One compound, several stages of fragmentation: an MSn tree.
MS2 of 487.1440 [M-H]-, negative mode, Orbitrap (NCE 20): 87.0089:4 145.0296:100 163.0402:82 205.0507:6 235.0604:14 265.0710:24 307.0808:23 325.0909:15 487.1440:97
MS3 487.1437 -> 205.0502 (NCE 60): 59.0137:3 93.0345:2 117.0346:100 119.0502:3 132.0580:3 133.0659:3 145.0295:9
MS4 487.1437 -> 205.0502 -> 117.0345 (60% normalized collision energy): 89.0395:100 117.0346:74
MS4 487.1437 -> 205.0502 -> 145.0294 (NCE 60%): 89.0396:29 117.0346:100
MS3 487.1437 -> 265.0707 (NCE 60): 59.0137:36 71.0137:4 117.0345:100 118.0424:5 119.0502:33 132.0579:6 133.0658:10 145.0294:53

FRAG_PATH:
C21H27O13- -(C10H18O9)-> C11H9O4- -(C3H4O3)-> C8H5O-
C21H27O13- -(C10H18O9)-> C11H9O4- -(C2H4O2)-> C9H5O2-
C21H27O13- -(C8H14O7)-> C13H13O6-
Formula	C21H28O13
Class	Cinnamic acids and derivatives / Hydroxycinnamic acids and derivatives
Smiles	O=C(C=Cc1ccc(O)cc1)OCC1OC(OC2(CO)OC(CO)C(O)C2O)C(O)C(O)C1O
